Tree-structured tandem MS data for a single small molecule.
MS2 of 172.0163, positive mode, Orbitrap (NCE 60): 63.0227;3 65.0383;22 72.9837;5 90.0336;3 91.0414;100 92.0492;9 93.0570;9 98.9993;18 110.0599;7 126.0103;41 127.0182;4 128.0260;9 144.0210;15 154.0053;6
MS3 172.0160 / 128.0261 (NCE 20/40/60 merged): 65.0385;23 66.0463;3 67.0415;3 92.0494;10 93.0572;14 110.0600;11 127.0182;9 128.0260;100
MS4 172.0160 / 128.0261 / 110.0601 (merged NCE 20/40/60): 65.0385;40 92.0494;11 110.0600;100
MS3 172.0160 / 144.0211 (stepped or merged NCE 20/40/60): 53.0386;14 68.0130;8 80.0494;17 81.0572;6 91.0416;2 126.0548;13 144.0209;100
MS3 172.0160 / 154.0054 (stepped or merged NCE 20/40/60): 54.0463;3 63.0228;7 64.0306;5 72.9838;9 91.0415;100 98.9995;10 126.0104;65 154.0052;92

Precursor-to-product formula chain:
C7H7ClNO2+, minus CO2 gives C6H7ClN+
C7H7ClNO2+, minus CO gives C6H7ClNO+
C7H7ClNO2+, minus H2O gives C7H5ClNO+
1. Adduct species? [M+H]+
2. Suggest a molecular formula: C7H6ClNO2
3. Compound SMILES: Cc1c(Cl)cncc1C(=O)O
4. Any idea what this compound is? 5-Chloro-4-methylnicotinic acid
